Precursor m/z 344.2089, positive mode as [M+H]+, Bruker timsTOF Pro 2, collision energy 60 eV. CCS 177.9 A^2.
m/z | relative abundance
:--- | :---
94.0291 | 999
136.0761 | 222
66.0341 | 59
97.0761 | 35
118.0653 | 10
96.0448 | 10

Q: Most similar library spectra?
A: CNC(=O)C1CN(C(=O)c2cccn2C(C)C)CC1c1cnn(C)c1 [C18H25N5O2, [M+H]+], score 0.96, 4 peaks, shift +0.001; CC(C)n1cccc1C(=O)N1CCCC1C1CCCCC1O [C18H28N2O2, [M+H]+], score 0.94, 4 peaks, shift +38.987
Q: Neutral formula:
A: C18H25N5O2
Q: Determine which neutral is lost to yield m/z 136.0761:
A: C10H16N4O
Q: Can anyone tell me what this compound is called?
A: 2-(3-cyclopropyl-1,2,4-oxadiazol-5-yl)-1-methyl-4-[1-(propan-2-yl)-1H-pyrrole-2-carbonyl]piperazine
Q: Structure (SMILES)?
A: CC(C)n1cccc1C(=O)N1CCN(C)C(c2nc(C3CC3)no2)C1
